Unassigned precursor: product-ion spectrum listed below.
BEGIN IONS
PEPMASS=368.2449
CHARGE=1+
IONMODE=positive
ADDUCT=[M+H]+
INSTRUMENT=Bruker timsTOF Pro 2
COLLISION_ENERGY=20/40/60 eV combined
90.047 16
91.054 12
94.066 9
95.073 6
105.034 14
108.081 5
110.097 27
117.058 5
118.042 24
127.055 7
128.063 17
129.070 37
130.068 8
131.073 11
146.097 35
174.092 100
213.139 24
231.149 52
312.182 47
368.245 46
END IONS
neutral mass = 367.2372
precursor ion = C21H30N5O+
fragments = 312.182 C17H22N5O+, 231.149 C14H19N2O+, 213.139 C14H17N2+, 174.092 C11H12NO+, 146.097 C10H12N+, 129.070 C10H9+, 128.063 C10H8+, 118.042 C6H4N3+
diagnostic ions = 105.034 = benzoyl, 91.054 = benzyl/tropylium
formula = C21H29N5O
rdbe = 10
groups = amide, tertiary amine, benzene ring
smiles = CC(C)(C)n1cc(CN(Cc2ccc(C(=O)NC3CC3)cc2)C2CC2)nn1
name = 4-({[(1-tert-butyl-1H-1,2,3-triazol-4-yl)methyl](cyclopropyl)amino}methyl)-N-cyclopropylbenzamide
